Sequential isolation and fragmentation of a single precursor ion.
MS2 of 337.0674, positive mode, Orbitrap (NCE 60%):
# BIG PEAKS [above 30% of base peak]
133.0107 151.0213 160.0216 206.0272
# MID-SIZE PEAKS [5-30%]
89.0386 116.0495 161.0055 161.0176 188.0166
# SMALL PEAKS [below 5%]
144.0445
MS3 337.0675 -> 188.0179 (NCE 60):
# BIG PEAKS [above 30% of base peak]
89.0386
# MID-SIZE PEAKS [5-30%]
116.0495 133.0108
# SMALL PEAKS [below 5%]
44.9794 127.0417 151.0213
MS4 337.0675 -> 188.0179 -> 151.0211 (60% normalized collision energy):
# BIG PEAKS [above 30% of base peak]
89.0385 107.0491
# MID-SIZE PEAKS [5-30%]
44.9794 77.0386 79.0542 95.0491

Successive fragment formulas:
C15H17N2O3S2+ -(C5H11NO2S)-> C10H6NOS+
Adduct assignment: [M+H]+. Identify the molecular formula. C15H16N2O3S2. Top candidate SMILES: CS(=O)(=O)C1CCN(C(=O)c2ncsc2-c2ccccc2)C1.
